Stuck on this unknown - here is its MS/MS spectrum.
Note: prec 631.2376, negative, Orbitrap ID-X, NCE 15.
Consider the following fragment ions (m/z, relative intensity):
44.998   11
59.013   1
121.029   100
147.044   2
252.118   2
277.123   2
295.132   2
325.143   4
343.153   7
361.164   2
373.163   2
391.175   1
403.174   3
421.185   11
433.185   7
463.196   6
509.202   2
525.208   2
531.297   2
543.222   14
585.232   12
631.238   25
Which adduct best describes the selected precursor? [M+HCOO]-. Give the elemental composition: C31H38O11. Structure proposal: CC(=O)OC1C(=O)C2(C)C(O)CC3OCC3(OC(C)=O)C2C(OC(=O)c2ccccc2)C2(O)CC(O)C(C)=C1C2(C)C. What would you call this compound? Baccatin III.
